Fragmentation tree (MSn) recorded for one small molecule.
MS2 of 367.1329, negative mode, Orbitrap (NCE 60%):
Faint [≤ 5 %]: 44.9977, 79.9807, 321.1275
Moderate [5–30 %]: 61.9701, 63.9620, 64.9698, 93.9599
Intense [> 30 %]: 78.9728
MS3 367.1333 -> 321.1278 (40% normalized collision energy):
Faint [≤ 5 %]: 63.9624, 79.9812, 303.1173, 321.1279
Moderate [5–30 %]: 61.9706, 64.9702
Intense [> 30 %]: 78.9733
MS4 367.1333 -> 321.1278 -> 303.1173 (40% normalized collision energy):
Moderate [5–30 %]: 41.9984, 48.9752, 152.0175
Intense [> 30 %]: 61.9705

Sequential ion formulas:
C17H23N2O5S- -(CH2O2)-> C16H21N2O3S- -(H2O)-> C16H19N2O2S-
- By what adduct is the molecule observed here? [M+HCOO]-
- Provide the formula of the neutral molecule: C16H22N2O3S
- Structural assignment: NS(=O)(=O)Cc1cccc(C(=O)NC2CC23CCCCC3)c1
